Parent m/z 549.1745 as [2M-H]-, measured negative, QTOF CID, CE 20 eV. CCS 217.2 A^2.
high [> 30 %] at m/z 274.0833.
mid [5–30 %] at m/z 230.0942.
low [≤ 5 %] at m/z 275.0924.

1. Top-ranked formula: C13H13N3O4
2. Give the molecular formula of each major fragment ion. 274.0833 C13H12N3O4-; 230.0942 C12H12N3O2-
3. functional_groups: carboxylic acid; amide; methoxy; benzene ring; pyrazole
4. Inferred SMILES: c1cc(OC)c(C(=O)O)cc1CNC(=O)c1cn[nH]c1
